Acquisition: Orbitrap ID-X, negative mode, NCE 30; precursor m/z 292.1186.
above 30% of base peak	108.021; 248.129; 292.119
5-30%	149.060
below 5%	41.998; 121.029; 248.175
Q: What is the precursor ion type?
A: [M-H]-
Q: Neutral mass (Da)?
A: 293.1263
Q: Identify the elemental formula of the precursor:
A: C15H18NO5-
Q: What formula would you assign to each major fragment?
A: 248.129 C14H18NO3-, 149.060 C9H9O2-, 108.021 C6H4O2-
Q: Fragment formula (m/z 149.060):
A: C9H9O2-
Q: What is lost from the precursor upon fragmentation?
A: CO2 (carbon dioxide) to 248.129
Q: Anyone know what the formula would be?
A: C15H19NO5
Q: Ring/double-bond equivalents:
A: 7
Q: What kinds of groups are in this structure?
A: carboxylic acid; amide; benzene ring
Q: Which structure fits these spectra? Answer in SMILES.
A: CC(C)C(NC(=O)c1ccc2c(c1)OCCCO2)C(=O)O
